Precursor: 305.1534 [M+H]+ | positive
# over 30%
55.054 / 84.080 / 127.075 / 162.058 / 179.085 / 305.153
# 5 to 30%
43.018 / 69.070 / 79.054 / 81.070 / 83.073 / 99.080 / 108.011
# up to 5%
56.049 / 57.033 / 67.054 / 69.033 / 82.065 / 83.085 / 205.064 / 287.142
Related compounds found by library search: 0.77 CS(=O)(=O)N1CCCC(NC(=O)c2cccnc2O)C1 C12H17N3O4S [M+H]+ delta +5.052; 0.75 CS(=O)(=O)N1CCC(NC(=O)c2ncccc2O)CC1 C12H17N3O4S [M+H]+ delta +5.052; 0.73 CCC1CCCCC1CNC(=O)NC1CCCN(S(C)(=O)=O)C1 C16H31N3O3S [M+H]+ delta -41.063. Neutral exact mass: 304.1457. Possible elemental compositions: C11H18F2N6O2 (+0.6 ppm), C13H24N2O4S (+1.5 ppm), C8H19F3N6O3 (-3.1 ppm), C18H21FO3 (-4.4 ppm); 15 CHNOPSFCl formulas within 5 ppm. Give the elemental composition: C13H24N2O4S. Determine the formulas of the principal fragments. 179.085 C6H15N2O2S+; 162.058 C6H12NO2S+; 84.080 C5H10N+. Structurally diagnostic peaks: 84.080 = tetrahydropyridinium (piperidine type). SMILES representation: C1CC(NC(=O)C2CCOC(C)C2)CN(S(C)(=O)=O)C1. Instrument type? Orbitrap ID-X. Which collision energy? stepped or merged NCE 20/30/60.
